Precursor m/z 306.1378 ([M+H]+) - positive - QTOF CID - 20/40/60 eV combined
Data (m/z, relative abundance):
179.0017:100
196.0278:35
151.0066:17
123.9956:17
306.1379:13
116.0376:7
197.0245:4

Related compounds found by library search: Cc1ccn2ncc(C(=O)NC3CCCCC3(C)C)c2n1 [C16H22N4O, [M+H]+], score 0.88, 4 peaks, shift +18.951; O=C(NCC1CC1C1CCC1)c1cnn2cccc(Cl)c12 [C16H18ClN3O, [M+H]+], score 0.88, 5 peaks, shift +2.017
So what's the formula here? C16H20ClN3O
Neutral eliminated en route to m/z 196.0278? C8H14
Which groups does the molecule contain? amide, pyridine, pyrazole, aryl chloride
Assigned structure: CCCC1(CNC(=O)c2cc3cc(Cl)ccn3n2)CCC1
Can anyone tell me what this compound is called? 5-chloro-N-[(1-propylcyclobutyl)methyl]pyrazolo[1,5-a]pyridine-2-carboxamide
